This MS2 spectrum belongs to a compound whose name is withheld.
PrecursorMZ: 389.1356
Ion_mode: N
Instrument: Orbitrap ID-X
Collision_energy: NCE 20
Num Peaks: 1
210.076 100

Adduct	[M-H]-
Formula	C20H23FN2O3S
Smiles	COc1ccc(NC(=O)N2CCSC(c3ccccc3F)CC2)cc1OC
